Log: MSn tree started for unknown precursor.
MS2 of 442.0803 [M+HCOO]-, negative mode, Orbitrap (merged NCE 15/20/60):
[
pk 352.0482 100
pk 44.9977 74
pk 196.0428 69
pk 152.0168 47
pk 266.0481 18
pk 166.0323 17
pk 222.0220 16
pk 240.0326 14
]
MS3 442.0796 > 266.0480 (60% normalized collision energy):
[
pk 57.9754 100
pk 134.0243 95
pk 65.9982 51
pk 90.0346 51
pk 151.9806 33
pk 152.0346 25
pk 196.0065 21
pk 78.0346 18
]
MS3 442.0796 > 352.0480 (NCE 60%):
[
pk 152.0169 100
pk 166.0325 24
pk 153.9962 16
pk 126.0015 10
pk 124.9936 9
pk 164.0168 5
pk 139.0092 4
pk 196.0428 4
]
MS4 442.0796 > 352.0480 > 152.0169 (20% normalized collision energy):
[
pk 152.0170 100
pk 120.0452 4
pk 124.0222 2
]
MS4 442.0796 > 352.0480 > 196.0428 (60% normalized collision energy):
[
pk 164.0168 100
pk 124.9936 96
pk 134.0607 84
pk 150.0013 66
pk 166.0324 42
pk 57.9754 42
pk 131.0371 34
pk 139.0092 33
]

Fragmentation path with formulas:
C18H20NO10S- -(C6H8O6)-> C12H12NO4S-
C18H20NO10S- -(C3H6O3)-> C15H14NO7S- -(C8H8O6)-> C7H6NOS-
C18H20NO10S- -(C3H6O3)-> C15H14NO7S- -(C6H4O5)-> C9H10NO2S-
Formula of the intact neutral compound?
C17H19NO8S
Give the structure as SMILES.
Cc1oc(=O)oc1COC(=O)C1=C(C2CCCO2)SC2C(C(C)O)C(=O)N12
Structure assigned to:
Faropenem daloxate
